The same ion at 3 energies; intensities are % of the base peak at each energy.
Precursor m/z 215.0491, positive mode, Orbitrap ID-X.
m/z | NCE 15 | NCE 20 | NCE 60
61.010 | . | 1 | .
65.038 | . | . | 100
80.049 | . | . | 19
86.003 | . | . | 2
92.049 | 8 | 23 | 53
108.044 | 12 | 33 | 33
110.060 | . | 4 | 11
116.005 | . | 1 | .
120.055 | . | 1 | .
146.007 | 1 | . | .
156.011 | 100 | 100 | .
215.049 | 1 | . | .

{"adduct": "[M+H]+", "fragments": "156.011 C6H6NO2S+, 92.049 C6H6N+", "formula": "C8H10N2O3S", "class": "Benzene and substituted derivatives / Benzenesulfonamides", "smiles": "CC(=O)NS(=O)(=O)c1ccc(N)cc1", "name": "sulfacetamide"}
